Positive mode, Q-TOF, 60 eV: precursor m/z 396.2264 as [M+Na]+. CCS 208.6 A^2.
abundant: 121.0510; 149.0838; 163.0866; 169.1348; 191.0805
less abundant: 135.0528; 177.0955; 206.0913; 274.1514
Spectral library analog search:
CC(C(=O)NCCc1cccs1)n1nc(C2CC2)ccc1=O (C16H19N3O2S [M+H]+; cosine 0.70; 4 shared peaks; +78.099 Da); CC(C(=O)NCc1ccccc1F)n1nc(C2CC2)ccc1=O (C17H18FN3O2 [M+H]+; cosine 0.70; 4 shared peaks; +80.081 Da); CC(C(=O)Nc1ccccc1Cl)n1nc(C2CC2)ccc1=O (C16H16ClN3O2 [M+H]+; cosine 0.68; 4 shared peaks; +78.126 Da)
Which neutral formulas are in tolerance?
C13H33ClFN7O2 (+0.9 ppm), C21H31N3O3 (+1.7 ppm), C17H35F3NO2P (+3.8 ppm), C26H31NO (-9.1 ppm); 29 CHNOPSFCl formulas within 10 ppm
Formula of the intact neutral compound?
C21H31N3O3
Fragment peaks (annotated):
191.0805 C10H11N2O2+, 169.1348 C9H17N2O+, 163.0866 C9H11N2O+
Substructure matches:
lactam, urea, benzene ring, piperidine
Annotated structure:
Cc1cccc(C)c1OC1CCN(C(=O)NC(C)CN2CCCC2=O)CC1
